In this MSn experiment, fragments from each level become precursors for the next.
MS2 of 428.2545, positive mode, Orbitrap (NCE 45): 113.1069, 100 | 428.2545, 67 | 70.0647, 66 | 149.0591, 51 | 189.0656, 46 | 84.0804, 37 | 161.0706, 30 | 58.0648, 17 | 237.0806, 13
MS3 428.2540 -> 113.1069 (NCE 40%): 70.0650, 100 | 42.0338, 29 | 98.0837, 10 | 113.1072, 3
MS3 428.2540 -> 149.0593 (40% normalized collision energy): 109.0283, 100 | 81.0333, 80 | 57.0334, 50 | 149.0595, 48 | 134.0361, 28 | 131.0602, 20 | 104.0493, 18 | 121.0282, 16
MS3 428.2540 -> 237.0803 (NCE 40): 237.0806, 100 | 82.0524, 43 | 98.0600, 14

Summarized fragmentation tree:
C24H34N3O4+ -(C18H21NO4)-> C6H13N2+
C24H34N3O4+ -(C15H25N3O2)-> C9H9O2+
C24H34N3O4+ -(C9H23N2O2)-> C15H11NO2+
1. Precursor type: [M+H]+
2. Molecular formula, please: C24H33N3O4
3. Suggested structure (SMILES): CC1Oc2ccccc2OC1C(=O)N1CCC(OCC#CCN2CCN(C)CC2)CC1
